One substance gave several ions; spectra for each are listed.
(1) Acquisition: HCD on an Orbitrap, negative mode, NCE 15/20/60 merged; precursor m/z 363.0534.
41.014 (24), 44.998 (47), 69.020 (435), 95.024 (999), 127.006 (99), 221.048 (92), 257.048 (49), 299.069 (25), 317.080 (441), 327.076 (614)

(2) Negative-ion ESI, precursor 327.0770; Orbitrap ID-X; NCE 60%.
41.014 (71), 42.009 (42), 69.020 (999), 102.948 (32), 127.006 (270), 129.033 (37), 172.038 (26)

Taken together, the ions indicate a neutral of 328.0840 from 363.0534 as [M+Cl]-, 328.0843 from 327.0770 as [M-H]-.
1. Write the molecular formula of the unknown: C15H13ClN6O
2. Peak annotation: from the [M+Cl]- precursor, 327.076 C15H12ClN6O-; 69.020 CHN4-
3. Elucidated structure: O=C(Nc1ccc(Cl)cn1)C(Cc1ccccc1)n1cnnn1
